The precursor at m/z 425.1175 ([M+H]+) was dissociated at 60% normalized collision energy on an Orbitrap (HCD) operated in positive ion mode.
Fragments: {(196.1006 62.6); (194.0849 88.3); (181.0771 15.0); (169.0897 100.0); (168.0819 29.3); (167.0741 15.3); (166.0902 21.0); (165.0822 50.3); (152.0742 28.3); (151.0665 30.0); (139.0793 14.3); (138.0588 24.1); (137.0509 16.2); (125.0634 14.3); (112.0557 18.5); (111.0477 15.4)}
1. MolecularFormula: C19H21FN2O6S
2. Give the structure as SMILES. c1cc(S(=O)(=O)Nc2cc(F)cc(N3CCOCC3)c2)cc(C(=O)O)c1OCC
